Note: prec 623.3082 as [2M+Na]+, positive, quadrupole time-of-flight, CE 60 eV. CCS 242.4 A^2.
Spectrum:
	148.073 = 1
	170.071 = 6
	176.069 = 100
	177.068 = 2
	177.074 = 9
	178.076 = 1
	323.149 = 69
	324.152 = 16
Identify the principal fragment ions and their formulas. 323.149 C16H20N4NaO2+; 176.069 C8H11NNaO2+; 170.071 C10H8N3+. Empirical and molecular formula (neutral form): C16H20N4O2. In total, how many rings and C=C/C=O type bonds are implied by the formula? 9. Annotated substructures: amide, lactam, benzene ring, pyrazole. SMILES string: CCC(C(=O)Nc1ccc2c(C)n[nH]c2c1)N1CCCC1=O. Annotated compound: N-(3-methyl-1H-indazol-6-yl)-2-(2-oxopyrrolidin-1-yl)butanamide.
